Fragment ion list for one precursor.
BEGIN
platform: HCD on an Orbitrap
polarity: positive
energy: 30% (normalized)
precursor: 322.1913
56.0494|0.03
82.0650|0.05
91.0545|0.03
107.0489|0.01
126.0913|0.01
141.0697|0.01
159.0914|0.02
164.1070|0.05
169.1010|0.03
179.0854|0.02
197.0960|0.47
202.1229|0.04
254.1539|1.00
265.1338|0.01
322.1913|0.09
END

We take [M+H]+, so the intact neutral weighs 322.1913 - 1.0073 = 321.1840 Da.
We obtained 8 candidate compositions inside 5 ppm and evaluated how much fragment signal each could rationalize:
C20H23N3O -0.3 ppm, 100%
C10H21F2N9O +1.0 ppm, 100%
C12H25ClFN7 -1.2 ppm, 94%
C12H27N5O3S +1.8 ppm, 91%
Rather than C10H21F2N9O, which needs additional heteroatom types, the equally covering C20H23N3O is selected (-0.3 ppm, RDBE 11).
Diagnostic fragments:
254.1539 C17H20NO+, loss of C3H4N2
197.0960 C14H13O+, loss of C6H11N3
164.1070 C10H14NO+, loss of C10H10N2
56.0494 C3H6N+, loss of C17H18N2O
Fragment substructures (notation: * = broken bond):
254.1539 *CCCNCc1cccc(OCc2ccccc2)c1
197.0960 *Cc1cccc(OCc2ccccc2)c1
The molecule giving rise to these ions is c1ccc(COc2cccc(CNCCCn3ccnc3)c2)cc1 (C20H23N3O).
